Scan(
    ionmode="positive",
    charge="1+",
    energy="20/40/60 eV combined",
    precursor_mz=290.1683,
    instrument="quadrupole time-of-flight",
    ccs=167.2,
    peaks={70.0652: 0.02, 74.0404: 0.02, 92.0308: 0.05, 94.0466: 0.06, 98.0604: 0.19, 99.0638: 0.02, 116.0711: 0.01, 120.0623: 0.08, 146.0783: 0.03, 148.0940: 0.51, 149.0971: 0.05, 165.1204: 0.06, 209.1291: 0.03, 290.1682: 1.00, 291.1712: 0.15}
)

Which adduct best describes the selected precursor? [M+H]+. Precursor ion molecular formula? C13H22F2N3O2+. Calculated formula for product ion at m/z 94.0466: C3H6F2N+. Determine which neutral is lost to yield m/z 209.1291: C2H5F2N. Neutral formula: C13H21F2N3O2. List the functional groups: amide, lactam, tertiary amine, piperidine. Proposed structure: N(C(=O)C1CCCC(=O)N1)C1CCN(CC(F)F)CC1. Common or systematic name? (2R)-N-[1-(2,2-difluoroethyl)piperidin-4-yl]-6-oxopiperidine-2-carboxamide.
